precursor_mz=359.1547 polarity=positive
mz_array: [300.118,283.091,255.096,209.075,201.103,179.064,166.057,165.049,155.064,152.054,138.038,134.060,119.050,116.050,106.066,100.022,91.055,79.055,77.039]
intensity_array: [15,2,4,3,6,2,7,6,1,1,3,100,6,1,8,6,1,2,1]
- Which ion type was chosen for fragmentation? [M+H]+
- Formula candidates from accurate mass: C14H30O6S2 (-2.7 ppm), C18H22N4O2S (+3.0 ppm), C13H28FN2O4PS (-4.8 ppm); 77 CHNOPSFCl formulas within 10 ppm
- Which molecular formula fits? C18H22N4O2S
- Identify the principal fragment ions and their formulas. 300.118 C16H18N3OS+; 134.060 C8H8NO+; 106.066 C7H8N+
- What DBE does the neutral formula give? 10
- Compound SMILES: C1CN(Cc2cccc(C(N)=O)c2)CC1(NC(C)=O)c1nc(C)cs1
- Assigned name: 3-{[3-acetamido-3-(4-methyl-1,3-thiazol-2-yl)pyrrolidin-1-yl]methyl}benzamide
- MS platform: Bruker timsTOF Pro 2
- Energy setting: 40 eV
- CCS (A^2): 187.7
